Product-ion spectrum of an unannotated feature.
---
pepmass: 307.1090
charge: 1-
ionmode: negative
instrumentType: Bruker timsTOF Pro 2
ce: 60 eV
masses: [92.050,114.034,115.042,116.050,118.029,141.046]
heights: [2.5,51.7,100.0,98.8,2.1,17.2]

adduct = [M-H]-
formula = C18H16N2O3
smiles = O=C(O)CCc1ccc(NC(=O)c2cccc3cc[nH]c23)cc1
